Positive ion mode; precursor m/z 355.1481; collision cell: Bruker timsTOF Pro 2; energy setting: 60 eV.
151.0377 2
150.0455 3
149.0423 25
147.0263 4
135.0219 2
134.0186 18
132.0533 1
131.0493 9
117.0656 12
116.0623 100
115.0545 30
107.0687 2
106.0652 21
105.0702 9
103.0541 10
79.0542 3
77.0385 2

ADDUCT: [M+H]+
NEUTRAL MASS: 354.1402
FORMULA: C20H22N2O2S
SMILES: c1ccc2c(c1)SCCC2NC(=O)CC(NC(C)=O)c1ccccc1
NAME: N-(3,4-dihydro-2H-1-benzothiopyran-4-yl)-3-acetamido-3-phenylpropanamide
